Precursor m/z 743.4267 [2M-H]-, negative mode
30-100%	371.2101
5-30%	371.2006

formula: C20H28N4O3
instrument: Bruker timsTOF Pro 2
collision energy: 20 eV
ccs: 272.1
